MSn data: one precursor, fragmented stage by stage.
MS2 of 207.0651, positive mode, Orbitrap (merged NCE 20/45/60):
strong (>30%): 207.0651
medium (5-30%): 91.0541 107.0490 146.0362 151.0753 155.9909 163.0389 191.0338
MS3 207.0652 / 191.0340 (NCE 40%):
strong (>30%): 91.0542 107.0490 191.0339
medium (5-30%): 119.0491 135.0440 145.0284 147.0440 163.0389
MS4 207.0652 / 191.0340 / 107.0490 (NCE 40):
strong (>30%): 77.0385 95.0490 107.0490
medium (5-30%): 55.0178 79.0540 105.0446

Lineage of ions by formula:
C11H11O4+, minus CH4 gives C10H7O4+
adduct	[M+H]+
formula	C11H10O4
class	Coumarins and derivatives
smiles	COc1cc2ccc(=O)oc2cc1OC
name	Scoparone
reported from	Artemisia capillaris, Artemisia scoparia, Zanthoxylum nitidum, among others
